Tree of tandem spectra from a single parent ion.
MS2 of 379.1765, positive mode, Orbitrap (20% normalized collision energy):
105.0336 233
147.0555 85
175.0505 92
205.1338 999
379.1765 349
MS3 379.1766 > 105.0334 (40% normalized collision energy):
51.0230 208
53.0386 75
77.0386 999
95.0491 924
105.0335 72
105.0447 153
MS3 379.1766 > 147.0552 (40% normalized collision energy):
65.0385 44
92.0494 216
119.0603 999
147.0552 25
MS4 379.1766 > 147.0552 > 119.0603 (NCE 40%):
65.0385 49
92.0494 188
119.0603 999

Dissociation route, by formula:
C21H23N4O3+ -(C14H18N4O2)-> C7H5O+
C21H23N4O3+ -(C13H16N2O2)-> C8H7N2O+ -(CO)-> C7H7N2+
Q: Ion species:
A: [M+H]+
Q: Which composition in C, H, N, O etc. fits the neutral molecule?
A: C21H22N4O3
Q: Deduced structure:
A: O=C(Cn1c(=O)[nH]c2ccccc21)N1CCCN(C(=O)c2ccccc2)CC1
